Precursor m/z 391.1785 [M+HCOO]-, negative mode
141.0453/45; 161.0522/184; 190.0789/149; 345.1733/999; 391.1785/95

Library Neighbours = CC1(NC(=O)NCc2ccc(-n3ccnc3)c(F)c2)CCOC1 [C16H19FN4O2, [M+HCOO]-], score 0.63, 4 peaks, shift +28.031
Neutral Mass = 346.1805
Candidate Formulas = C18H23FN4O2 (-0.6 ppm), C9H25F2N8O2P (-0.9 ppm), C17H27FO6 (+3.3 ppm); 43 CHNOPSFCl formulas within 10 ppm
Formula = C18H23FN4O2
Fragments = 345.1733 C18H22FN4O2-, 190.0789 C10H9FN3-, 161.0522 C9H6FN2-, 141.0453 C9H5N2-
Neutral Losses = CH2O2 (formic acid from the adduct) to 345.1733
Rdbe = 9
Groups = alcohol, urea, benzene ring, imidazole, aryl fluoride
Smiles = O=C(NCc1ccc(-n2ccnc2)c(F)c1)NC1CCC(CO)CC1
Instrument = Bruker timsTOF Pro 2
Collision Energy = 20/40/60 eV combined
Ccs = 203.6
